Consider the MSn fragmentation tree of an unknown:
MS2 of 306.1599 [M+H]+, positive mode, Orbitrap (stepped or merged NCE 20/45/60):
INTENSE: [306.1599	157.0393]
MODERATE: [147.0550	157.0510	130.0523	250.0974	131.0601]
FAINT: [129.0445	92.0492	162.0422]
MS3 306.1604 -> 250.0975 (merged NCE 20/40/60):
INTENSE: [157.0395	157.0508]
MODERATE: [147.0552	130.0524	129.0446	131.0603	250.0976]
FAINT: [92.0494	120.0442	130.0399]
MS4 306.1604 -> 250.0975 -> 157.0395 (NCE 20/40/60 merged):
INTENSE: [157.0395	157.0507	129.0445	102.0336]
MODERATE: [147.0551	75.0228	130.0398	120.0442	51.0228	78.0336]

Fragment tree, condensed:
C19H20N3O+ -(C4H8)-> C15H12N3O+ -(C6H7N)-> C9H5N2O+
- Which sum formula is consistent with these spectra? C19H19N3O
- Annotation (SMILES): CCCCc1ccc(NC(=O)c2ccc3nccnc3c2)cc1
